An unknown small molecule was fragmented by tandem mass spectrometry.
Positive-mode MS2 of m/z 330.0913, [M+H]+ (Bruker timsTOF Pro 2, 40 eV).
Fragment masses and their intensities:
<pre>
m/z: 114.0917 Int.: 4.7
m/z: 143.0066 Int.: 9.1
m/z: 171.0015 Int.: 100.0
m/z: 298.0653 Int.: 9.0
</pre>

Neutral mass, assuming [M+H]+: 330.0913 - 1.0073 = 329.0840 Da.
Mass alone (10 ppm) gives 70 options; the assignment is C15H17ClFNO4, error +3.1 ppm, RDBE 7.
Annotated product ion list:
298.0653 C14H14ClFNO3+, loss of methanol (CH4O)
171.0015 C8H5ClFO+, loss of C7H13NO3
143.0066 C7H5ClF+, loss of C8H13NO4
114.0917 C6H12NO+, loss of C9H6ClFO3
Best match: 1-(3-chloro-2-fluoro-4-methylbenzoyl)-2-(methoxymethyl)pyrrolidine-2-carboxylic acid (C15H17ClFNO4), SMILES COCC1(C(=O)O)CCCN1C(=O)c1ccc(C)c(Cl)c1F
